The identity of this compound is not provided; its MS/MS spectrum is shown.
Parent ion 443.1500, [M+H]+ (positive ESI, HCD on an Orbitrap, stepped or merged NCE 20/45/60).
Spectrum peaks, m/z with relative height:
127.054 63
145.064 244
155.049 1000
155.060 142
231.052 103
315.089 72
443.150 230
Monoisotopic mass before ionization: 442.1430. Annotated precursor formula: C28H19N4O2+. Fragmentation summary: 315.089 C18H11N4O2+, 155.049 C11H7O+, 127.054 C10H7+. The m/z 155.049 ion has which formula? C11H7O+. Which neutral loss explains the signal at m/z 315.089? C10H8. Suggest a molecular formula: C28H18N4O2. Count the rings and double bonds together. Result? 22. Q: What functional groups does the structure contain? ketone; benzene ring; pyrimidine. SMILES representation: O=c1cc(-c2ccccc2)n2c(C(=O)c3ccc4ccccc4c3)nn(-c3ccccc3)c2n1.
